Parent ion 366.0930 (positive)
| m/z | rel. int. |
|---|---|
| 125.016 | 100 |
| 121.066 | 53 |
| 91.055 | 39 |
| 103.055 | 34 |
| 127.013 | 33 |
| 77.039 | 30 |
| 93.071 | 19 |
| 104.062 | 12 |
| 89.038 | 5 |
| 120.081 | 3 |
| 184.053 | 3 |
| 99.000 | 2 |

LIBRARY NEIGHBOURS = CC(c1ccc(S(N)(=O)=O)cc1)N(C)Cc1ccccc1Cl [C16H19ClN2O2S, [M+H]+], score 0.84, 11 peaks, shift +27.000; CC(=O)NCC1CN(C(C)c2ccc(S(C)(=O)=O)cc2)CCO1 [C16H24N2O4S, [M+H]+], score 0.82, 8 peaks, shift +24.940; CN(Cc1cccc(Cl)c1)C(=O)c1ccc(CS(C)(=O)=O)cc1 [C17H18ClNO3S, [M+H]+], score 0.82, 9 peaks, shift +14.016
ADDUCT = [M+H]+
NEUTRAL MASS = 365.0852
FORMULA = C18H20ClNO3S
PRECURSOR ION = C18H21ClNO3S+
FRAGMENTS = 125.016 C7H6Cl+, 121.066 C8H9O+, 91.055 C7H7+
DIAGNOSTIC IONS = 125.016 = chlorobenzyl; 91.055 = benzyl/tropylium; 77.039 = phenyl
RDBE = 9
GROUPS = amide, sulfone, benzene ring, aryl chloride
SMILES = C(C(=O)N(C)C(C)c1ccc(S(C)(=O)=O)cc1)c1ccccc1Cl
NAME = 2-(2-chlorophenyl)-N-[1-(4-methanesulfonylphenyl)ethyl]-N-methylacetamide
INSTRUMENT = Bruker timsTOF Pro 2
COLLISION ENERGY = 60 eV
CCS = 188.1
